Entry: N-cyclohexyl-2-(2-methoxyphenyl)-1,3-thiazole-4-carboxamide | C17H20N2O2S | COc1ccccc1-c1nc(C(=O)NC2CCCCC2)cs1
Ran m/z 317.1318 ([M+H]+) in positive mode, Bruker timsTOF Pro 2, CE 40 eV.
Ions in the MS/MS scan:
{"peaks": [[119.050,21],[137.006,33],[146.061,55],[163.022,21],[175.009,34],[190.033,176],[203.004,34],[217.044,32],[218.028,1000],[236.039,34]]}
Ion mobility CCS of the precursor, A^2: 178.9
